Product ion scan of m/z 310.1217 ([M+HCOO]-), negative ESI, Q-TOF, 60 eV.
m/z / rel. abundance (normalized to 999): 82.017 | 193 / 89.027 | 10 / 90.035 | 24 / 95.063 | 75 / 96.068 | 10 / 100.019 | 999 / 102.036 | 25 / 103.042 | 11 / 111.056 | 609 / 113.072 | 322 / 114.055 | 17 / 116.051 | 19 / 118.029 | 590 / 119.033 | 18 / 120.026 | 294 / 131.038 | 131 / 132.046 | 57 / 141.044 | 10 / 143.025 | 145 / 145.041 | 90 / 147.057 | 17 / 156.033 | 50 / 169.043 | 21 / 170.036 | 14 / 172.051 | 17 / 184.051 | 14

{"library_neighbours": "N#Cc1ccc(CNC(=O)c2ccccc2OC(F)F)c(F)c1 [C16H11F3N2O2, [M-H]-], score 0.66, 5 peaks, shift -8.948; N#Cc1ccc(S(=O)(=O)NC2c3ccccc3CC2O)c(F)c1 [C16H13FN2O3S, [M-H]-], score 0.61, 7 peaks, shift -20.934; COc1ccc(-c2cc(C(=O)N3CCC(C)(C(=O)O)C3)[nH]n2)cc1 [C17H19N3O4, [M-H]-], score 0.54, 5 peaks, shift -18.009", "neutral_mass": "265.1227", "formula": "C13H16FN3O2", "fragments": "113.072 C5H9N2O-, 111.056 C5H7N2O-, 100.019 C7H2N-", "smiles": "CCC(CO)NC(=O)NCc1cc(C#N)ccc1F"}
